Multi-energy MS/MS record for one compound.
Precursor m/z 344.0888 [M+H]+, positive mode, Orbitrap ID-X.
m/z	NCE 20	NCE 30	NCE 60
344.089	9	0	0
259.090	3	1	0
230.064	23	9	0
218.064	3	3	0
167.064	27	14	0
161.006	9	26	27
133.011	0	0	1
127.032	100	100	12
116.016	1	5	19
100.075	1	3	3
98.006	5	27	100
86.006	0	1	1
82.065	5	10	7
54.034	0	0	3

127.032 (C5H7N2S+) rules the low-energy spectrum, and 98.006 (C4H4NS+) rules the high-energy one.
1. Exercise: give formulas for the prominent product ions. 230.064 C13H12NOS+; 167.064 C8H11N2S+; 161.006 C9H5OS+; 127.032 C5H7N2S+; 98.006 C4H4NS+
2. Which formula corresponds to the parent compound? C17H17N3OS2
3. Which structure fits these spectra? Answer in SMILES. c1cnc(CN2CCC2CNC(=O)c2csc3ccccc23)s1
